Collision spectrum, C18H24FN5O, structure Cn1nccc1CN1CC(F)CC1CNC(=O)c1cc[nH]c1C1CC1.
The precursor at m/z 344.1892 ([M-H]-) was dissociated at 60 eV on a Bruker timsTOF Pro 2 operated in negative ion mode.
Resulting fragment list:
104.0516,5 106.0668,100 132.0443,5 147.0569,7 161.0704,2
